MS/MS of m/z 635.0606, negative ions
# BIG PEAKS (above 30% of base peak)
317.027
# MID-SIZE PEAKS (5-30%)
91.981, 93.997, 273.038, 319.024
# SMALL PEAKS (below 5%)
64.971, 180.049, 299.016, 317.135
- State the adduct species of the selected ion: [2M-H]-
- Suggest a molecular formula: C11H14N2O5S2
- Major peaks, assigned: 317.027 C11H13N2O5S2-, 180.049 C9H10NOS-, 93.997 CH4NO2S-, 91.981 CH2NO2S-
- What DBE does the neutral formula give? 6
- Enter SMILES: CNS(=O)(=O)c1csc(C(=O)N2CCCC2C(=O)O)c1
- Instrument: Bruker timsTOF Pro 2
- Which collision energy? 20/40/60 eV combined
- CCS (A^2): 224.0
